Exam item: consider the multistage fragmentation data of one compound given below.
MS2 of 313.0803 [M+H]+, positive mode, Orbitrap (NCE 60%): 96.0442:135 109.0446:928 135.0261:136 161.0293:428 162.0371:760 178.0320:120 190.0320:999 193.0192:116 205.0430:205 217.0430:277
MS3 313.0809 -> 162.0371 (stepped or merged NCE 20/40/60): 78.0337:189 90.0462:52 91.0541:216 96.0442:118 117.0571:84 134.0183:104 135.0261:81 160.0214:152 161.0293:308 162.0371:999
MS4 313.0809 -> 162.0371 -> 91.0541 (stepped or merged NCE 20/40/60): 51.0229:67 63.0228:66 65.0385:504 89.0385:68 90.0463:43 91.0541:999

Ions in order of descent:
C17H14FN2OS+ -(C8H6FNO)-> C9H8NS+ -(C2HNS)-> C7H7+
Formula	C17H13FN2OS
Name	N-[(4-FLUOROPHENYL)METHYL]-6-(THIOPHEN-3-YL)PYRIDINE-3-CARBOXAMIDE
Smiles	O=C(NCc1ccc(F)cc1)c1ccc(-c2ccsc2)nc1
